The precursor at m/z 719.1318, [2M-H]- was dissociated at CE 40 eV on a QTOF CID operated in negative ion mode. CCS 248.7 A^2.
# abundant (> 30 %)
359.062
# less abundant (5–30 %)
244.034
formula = C16H13FN4O3S
fragments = 359.062 C16H12FN4O3S-
